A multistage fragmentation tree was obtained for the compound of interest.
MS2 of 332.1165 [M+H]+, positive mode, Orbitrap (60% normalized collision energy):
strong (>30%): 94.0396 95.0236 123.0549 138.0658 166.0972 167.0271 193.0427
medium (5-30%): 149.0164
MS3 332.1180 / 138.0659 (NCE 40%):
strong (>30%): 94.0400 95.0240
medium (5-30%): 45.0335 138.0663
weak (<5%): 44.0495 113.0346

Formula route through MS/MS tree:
C15H18N5O2S+, minus C9H10N2OS gives C6H8N3O+
Provide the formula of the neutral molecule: C15H17N5O2S. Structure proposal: CCn1nccc1C(=O)NCCn1c(C)nc2sccc2c1=O.
